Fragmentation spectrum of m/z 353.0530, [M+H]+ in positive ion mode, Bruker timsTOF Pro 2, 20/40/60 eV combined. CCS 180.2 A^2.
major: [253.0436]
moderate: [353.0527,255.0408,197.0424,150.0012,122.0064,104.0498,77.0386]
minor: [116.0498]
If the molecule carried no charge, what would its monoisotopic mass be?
352.0453
Molecular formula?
C17H12N4OS2
Assigned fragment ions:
253.0436 C14H9N2OS+, 77.0386 C6H5+
Anything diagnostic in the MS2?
77.0386 = phenyl
Propose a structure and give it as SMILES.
O=C(Nc1nccs1)c1cn(-c2ccccc2)nc1-c1cccs1
Common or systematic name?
1-phenyl-N-(1,3-thiazol-2-yl)-3-(thiophen-2-yl)-1H-pyrazole-4-carboxamide
